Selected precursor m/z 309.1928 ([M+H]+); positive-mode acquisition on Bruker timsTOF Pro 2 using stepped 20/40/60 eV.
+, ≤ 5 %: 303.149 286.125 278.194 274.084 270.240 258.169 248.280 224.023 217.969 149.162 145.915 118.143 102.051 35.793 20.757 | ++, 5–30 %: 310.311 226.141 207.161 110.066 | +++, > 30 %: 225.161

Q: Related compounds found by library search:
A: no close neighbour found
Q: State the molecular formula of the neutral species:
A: C15H24N4O3
Q: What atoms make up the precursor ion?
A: C15H25N4O3+
Q: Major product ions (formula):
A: 225.161 C12H21N2O2+; 207.161 C11H19N4+
Q: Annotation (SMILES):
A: Cc1noc(C2CN(C(=O)C3(O)CCCCC3)CCN2C)n1
